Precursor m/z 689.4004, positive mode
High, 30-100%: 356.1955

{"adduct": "[2M+Na]+", "neutral_mass": "333.2052", "formula": "C18H27N3O3", "precursor_ion": "C36H54N6NaO6+", "fragments": "356.1955 C18H27N3NaO3+", "instrument": "Bruker timsTOF Pro 2", "collision_energy": "40 eV", "ccs": "261.0"}
